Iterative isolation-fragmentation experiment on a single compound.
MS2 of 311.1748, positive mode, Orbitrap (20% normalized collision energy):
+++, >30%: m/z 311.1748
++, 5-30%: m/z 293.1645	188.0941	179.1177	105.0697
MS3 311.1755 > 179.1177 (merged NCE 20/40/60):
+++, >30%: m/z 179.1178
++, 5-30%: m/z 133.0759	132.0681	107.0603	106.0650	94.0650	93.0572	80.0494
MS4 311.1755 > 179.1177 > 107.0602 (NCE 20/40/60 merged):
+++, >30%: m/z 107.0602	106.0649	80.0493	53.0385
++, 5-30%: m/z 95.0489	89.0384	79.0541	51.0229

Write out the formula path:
C19H23N2O2+ -(C9H8O)-> C10H15N2O+ -(C4H8O)-> C6H7N2+
ADDUCT	[M+H]+
FORMULA	C19H22N2O2
SMILES	O=C(CCc1ccccc1)Nc1ccccc1N1CCOCC1
